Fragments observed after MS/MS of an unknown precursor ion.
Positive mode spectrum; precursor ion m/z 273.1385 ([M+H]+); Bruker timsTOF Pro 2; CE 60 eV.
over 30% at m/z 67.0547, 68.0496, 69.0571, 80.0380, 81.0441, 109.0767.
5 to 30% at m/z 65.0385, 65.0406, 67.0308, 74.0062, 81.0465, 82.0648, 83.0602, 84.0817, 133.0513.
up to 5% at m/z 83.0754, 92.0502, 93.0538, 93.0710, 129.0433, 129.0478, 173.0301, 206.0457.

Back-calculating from [M+H]+, 273.1385 - 1.0073 yields a neutral mass of 272.1312 Da.
formula_candidates=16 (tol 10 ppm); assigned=C11H20N4O2S; error=+1.9 ppm; rdbe=4
Breaking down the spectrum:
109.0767 C6H9N2+, loss of C5H12N2O2S
81.0441 C4H5N2+, loss of C7H16N2O2S
80.0380 C4H4N2+, loss of C7H17N2O2S
68.0496 C4H6N+, loss of C7H15N3O2S
67.0547 C5H7+, loss of C6H14N4O2S
Substructure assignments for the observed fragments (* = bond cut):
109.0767 *c1cn(CC)c(C)n1
81.0441 *c1cn(*)c(C)n1
80.0380 *c1cn(*)c(C)n1
68.0496 *NC(*)C1CC1
The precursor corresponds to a C11H20N4O2S species with structure CCn1cc(S(=O)(=O)NC(CN)C2CC2)nc1C.
